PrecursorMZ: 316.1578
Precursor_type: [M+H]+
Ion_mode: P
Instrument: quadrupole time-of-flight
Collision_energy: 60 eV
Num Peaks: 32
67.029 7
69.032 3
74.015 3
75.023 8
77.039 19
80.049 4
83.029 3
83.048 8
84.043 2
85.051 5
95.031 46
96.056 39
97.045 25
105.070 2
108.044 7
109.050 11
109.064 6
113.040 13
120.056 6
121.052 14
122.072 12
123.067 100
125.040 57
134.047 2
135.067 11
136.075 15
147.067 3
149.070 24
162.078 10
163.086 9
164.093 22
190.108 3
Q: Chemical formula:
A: C16H18FN5O
Q: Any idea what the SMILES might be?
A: CCc1cc(NC(C)COc2cccc(F)c2)n2ncnc2n1
